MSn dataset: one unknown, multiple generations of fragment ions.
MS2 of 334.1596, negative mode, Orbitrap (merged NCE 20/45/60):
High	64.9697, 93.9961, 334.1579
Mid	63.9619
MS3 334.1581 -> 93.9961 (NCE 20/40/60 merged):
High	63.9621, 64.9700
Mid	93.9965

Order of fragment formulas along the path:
C17H24N3O2S- -(C16H20N2)-> CH4NO2S-
Question: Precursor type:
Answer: [M-H]-
Question: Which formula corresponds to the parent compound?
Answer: C17H25N3O2S
Question: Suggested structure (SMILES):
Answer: CNS(=O)(=O)CCc1ccc2[nH]cc(C3CCN(C)CC3)c2c1
Question: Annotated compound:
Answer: naratriptan
